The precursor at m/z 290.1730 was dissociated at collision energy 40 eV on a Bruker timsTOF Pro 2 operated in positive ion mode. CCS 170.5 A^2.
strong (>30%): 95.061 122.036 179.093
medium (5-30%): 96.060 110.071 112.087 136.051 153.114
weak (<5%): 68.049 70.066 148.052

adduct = [M+H]+
candidate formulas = C13H19N7O (+2.1 ppm), C13H27N3S2 (+3.7 ppm), C7H21F2N7O3 (-5.8 ppm); 15 CHNOPSFCl formulas within 10 ppm
formula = C13H19N7O
groups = tertiary amine, urea, pyrazole
name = 3-{5-methyl-4H,5H,6H,7H-pyrazolo[1,5-a]pyrazin-2-yl}-1-[2-(1H-pyrazol-4-yl)ethyl]urea
smiles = CN1CCn2nc(NC(=O)NCCc3cn[nH]c3)cc2C1
